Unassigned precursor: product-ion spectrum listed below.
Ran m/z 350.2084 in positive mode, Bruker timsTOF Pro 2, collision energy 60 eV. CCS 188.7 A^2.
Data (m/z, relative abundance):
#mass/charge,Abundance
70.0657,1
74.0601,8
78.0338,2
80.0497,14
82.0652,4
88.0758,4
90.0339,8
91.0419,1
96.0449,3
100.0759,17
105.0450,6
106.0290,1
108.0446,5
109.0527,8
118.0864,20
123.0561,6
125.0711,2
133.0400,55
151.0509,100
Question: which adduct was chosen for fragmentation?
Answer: [M+H]+
Question: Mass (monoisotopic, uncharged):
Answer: 349.2002
Question: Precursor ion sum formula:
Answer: C18H28N3O4+
Question: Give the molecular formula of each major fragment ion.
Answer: 151.0509 C7H7N2O2+, 133.0400 C7H5N2O+, 118.0864 C5H12NO2+, 109.0527 C6H7NO+, 100.0759 C5H10NO+, 90.0339 C6H4N+, 80.0497 C5H6N+, 74.0601 C3H8NO+
Question: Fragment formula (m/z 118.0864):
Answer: C5H12NO2+
Question: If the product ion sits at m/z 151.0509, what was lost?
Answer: C11H21NO2
Question: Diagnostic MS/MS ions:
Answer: 100.0759 = methylene-morpholinium
Question: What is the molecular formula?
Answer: C18H27N3O4
Question: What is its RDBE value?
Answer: 7
Question: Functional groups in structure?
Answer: alcohol; urea; pyridine; morpholine
Question: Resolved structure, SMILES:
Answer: O=C(NCc1ccnc(OC2CCCCC2)c1)N1CCOC(CO)C1
